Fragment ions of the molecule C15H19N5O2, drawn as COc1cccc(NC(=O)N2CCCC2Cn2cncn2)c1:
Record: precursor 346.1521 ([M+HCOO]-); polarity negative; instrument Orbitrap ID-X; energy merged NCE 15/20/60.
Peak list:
   Product m/z       Int. (%)
      300.1463            100
       68.0249             74
      107.0373             17
      122.0607             15
       44.9977             11
      177.0775              5
      231.1133              4
